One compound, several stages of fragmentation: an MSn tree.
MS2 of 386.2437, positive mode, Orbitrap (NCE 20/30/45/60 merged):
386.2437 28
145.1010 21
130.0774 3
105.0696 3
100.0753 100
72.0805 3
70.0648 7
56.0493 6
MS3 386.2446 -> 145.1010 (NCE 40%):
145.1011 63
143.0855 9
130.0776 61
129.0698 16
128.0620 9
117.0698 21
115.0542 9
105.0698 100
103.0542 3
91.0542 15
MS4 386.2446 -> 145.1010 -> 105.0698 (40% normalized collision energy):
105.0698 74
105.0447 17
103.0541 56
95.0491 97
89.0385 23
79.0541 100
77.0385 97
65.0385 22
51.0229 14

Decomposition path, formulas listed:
C22H32N3O3+ -(C11H19N3O3)-> C11H13+ -(C3H4)-> C8H9+
ADDUCT: [M+H]+
FORMULA: C22H31N3O3
SMILES: Cc1cc(C)cc(C2(C(=O)N3CCN(C(=O)CN4CCOCC4)CC3)CC2)c1
